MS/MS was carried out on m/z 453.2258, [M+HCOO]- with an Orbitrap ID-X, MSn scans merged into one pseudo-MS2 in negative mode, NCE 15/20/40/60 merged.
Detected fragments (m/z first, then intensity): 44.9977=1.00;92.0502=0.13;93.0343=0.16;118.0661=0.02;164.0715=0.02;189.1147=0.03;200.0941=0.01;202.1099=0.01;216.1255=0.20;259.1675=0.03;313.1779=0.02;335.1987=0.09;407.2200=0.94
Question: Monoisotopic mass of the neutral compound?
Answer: 408.2274
Question: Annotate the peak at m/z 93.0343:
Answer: C6H5O-
Question: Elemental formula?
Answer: C22H28N6O2
Question: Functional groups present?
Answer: amide, benzene ring, piperazine, pyrimidine
Question: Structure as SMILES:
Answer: c1c(N2CCN(C(=O)C(C)Oc3ccccc3)CC2)nc2nnc(C)n2c1CCC
Question: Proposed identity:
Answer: 1-(4-{3-METHYL-5-PROPYL-[1,2,4]TRIAZOLO[4,3-A]PYRIMIDIN-7-YL}PIPERAZIN-1-YL)-2-PHENOXYPROPAN-1-ONE
